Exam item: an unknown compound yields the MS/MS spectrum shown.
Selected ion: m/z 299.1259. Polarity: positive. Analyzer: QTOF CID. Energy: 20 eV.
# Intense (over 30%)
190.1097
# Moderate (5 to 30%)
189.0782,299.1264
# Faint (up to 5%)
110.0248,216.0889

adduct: [M+H]+
formula: C14H14N6O2
smiles: n1nc(-n2nc(C)cc2NC(=O)Cc2ccon2)ccc1C
